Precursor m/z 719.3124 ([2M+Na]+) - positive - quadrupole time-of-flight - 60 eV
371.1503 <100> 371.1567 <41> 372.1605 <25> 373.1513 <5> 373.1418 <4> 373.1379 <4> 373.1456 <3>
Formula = C17H24N4O2S
